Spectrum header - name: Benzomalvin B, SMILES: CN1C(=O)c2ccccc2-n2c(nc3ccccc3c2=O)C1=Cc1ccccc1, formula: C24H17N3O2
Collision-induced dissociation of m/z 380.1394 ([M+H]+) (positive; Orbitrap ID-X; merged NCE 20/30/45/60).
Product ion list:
91.054 [100][C7H7+] 380.140 [77][C24H18N3O2+] 132.080 [35][C9H10N+] 323.118 [8][C22H15N2O+] 146.024 [5] 204.081 [2][C15H10N+] 321.103 [2][C22H13N2O+]
